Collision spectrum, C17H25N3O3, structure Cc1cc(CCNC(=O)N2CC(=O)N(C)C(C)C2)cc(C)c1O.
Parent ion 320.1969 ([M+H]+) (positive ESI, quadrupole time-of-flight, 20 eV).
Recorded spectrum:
320.1971 <21> 192.1023 <2> 149.0966 <54> 129.1027 <100> 127.0869 <12> 101.1075 <27> 72.0806 <2>
